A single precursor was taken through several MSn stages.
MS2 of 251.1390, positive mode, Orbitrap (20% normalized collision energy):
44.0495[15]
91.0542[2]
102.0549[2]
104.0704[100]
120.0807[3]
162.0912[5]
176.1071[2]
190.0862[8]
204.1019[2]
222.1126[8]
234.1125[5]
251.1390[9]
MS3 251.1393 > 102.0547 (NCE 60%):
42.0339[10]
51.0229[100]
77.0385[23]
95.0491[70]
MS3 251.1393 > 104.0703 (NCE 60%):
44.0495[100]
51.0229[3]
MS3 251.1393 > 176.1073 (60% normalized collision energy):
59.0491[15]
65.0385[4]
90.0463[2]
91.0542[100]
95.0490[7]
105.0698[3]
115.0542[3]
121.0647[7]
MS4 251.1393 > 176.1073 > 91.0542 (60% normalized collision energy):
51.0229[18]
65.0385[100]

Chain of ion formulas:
C13H19N2O3+ -(C9H11NO)-> C4H8NO2+
C13H19N2O3+ -(C9H9NO)-> C4H10NO2+
C13H19N2O3+ -(C2H5NO2)-> C11H14NO+ -(C4H7NO)-> C7H7+
1. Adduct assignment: [M+H]+
2. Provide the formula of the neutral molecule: C13H18N2O3
3. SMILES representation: COC(=O)C(C)NC(=O)C(CN)c1ccccc1
